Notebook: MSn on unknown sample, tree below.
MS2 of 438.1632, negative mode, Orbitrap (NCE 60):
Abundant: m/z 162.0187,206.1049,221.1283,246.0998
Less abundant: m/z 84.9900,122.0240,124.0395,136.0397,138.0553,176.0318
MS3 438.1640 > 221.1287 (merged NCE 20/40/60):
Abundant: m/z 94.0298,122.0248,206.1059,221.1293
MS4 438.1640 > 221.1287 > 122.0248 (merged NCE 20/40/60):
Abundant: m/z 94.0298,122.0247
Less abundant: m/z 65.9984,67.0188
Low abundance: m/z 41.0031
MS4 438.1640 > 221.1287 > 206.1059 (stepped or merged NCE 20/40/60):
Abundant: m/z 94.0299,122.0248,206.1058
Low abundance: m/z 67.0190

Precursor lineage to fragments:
C21H23F3N3O4- -(C9H6F3NO2)-> C12H17N2O2- -(C6H13N)-> C6H4NO2-
C21H23F3N3O4- -(C9H6F3NO2)-> C12H17N2O2- -(CH3)-> C11H14N2O2-
Selected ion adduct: [M-H]-. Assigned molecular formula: C21H24F3N3O4. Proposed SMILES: COc1cn(CC(=O)Nc2ccc(OC(F)(F)F)cc2)c(CN2CCCCC2)cc1=O.
